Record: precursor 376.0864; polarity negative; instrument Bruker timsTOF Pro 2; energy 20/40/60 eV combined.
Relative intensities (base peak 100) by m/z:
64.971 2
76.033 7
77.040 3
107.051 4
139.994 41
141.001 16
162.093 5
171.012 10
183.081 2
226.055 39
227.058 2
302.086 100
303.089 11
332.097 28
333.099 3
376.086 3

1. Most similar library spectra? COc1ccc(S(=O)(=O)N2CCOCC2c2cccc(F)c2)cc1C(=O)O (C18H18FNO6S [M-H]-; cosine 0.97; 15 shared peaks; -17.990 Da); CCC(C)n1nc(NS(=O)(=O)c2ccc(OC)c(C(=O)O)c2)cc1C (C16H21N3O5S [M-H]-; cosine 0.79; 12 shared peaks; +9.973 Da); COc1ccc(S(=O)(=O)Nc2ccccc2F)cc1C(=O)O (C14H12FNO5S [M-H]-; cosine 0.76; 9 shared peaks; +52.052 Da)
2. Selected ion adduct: [M-H]-
3. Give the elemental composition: C18H19NO6S
4. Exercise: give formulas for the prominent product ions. 332.097 C17H18NO4S-, 302.086 C16H16NO3S-, 226.055 C10H12NO3S-, 141.001 C6H5O2S-, 139.994 C6H4O2S-
5. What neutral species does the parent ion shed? CO2 (carbon dioxide) to 332.097
6. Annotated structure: COc1ccc(S(=O)(=O)N2CCOCC2c2ccccc2)cc1C(=O)O
